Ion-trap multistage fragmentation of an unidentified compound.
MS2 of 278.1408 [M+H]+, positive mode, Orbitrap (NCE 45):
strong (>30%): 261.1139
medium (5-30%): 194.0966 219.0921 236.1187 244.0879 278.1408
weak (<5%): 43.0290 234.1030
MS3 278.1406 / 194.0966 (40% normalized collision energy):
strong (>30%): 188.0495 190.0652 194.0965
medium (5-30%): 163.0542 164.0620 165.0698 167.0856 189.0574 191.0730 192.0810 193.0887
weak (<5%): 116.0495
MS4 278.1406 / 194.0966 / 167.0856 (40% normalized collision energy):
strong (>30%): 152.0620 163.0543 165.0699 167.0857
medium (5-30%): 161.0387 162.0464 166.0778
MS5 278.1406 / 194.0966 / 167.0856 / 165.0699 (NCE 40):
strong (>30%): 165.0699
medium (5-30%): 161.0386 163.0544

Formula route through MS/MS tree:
C16H16N5+, minus C2H4N4 gives C14H12N+, minus CHN gives C13H11+, minus H2 gives C13H9+
- Chemical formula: C16H15N5
- Superclass/class: Indoles and derivatives / Indoles
- State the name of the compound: dapi
- Give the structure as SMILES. N=C(N)c1ccc(-c2cc3ccc(C(=N)N)cc3[nH]2)cc1
